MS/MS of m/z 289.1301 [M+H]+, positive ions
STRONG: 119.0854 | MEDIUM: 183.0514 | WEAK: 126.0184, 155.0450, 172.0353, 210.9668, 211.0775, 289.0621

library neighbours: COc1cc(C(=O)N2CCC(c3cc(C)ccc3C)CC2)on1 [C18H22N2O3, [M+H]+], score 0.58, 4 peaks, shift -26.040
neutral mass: 288.1222
formula: C14H16N4O3
fragments: 183.0514 C6H7N4O3+; 119.0854 C9H11+
smiles: Cc1cccc(C)c1CNC(=O)c1cn(CC(=O)O)nn1
instrument: Orbitrap ID-X
collision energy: 15% (normalized)
